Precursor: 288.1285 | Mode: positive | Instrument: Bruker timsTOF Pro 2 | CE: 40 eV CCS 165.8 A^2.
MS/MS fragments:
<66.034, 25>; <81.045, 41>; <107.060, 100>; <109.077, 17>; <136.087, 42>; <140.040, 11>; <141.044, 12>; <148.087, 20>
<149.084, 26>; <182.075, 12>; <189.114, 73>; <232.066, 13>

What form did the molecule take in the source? [M+H]+
Neutral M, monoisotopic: 287.1205
Note: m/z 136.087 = C7H10N3+
To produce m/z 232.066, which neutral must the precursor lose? C4H8
Formula: C14H17N5S
Unsaturation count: 9
Annotation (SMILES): Cc1cc(Sc2nnc(C3CC3)n2C2CC2)nc(C)n1
Exam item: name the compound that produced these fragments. 4-[(4,5-dicyclopropyl-4H-1,2,4-triazol-3-yl)sulfanyl]-2,6-dimethylpyrimidine
